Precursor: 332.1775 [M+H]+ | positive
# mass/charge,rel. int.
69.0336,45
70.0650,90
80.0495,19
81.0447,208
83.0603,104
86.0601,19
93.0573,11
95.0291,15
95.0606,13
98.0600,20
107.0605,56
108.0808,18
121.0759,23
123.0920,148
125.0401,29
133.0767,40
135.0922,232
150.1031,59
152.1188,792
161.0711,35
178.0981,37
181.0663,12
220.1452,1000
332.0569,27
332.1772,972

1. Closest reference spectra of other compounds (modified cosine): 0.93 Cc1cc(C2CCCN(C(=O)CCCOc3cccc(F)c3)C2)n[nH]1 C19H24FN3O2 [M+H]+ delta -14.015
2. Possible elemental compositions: C13H25F4N3S (-0.9 ppm), C18H22FN3O2 (+1.9 ppm), C17H27ClFNO2 (-3.7 ppm), C13H25N5O3S (+7.3 ppm), C15H26FN3O2S (-8.3 ppm); 37 CHNOPSFCl formulas within 10 ppm
3. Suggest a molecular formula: C18H22FN3O2
4. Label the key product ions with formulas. 135.0922 C8H11N2+; 123.0920 C7H11N2+; 81.0447 C4H5N2+
5. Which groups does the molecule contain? amide, benzene ring, piperidine, pyrazole, aryl fluoride
6. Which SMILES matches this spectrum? O=C(CCCOc1cccc(F)c1)N1CCCC(c2ccn[nH]2)C1
7. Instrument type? Bruker timsTOF Pro 2
8. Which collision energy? 20/40/60 eV combined
9. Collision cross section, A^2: 167.9
